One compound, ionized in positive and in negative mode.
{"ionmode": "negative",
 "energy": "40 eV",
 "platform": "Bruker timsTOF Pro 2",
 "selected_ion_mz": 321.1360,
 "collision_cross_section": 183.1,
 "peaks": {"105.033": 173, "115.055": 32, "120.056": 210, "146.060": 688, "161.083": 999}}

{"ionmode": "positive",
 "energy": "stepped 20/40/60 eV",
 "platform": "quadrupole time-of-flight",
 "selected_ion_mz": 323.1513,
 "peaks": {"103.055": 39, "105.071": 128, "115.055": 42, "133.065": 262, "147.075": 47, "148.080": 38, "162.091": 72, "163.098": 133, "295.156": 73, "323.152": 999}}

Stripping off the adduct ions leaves 322.1433 from 321.1360 as [M-H]-, 322.1440 from 323.1513 as [M+H]+.
Q: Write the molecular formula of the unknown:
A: C18H18N4O2
Q: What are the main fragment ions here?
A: from the [M+H]+ precursor, 295.156 C17H19N4O+; 163.098 C8H11N4+; 162.091 C10H12NO+; 133.065 C9H9O+; 105.071 C8H9+
Q: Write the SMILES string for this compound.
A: Cc1nn(C)c2ncc(NC(=O)C3OCCc4ccccc43)cc12
